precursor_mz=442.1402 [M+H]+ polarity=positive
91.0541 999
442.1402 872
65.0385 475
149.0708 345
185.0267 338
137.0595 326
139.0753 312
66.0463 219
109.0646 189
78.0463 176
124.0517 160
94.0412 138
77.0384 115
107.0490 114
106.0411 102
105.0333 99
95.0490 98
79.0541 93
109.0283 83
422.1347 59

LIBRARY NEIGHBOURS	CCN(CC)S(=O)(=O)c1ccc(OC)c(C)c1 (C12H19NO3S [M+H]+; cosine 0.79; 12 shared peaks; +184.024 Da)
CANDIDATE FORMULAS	C10H20F5N9O3S (-0.2 ppm), C20H22F3N3O3S (-1.1 ppm), C18H16F5N7O (-1.6 ppm), C18H29Cl2NO7 (+1.8 ppm), C11H23ClF3N7O6 (-4.8 ppm); 123 CHNOPSFCl formulas within 5 ppm
FORMULA	C20H22F3N3O3S
PRECURSOR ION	C20H23F3N3O3S+
FRAGMENTS	185.0267 C8H9O3S+; 91.0541 C7H7+; 65.0385 C5H5+
GROUPS	methoxy; sulfonamide; benzene ring; pyridine; pyrrolidine; trifluoromethyl
SMILES	COc1ccc(S(=O)(=O)N2CC3CN(c4ccc(C(F)(F)F)cn4)CC3C2)cc1C
INSTRUMENT	Orbitrap ID-X, MSn scans merged into one pseudo-MS2
COLLISION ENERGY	merged NCE 20/40/45/60
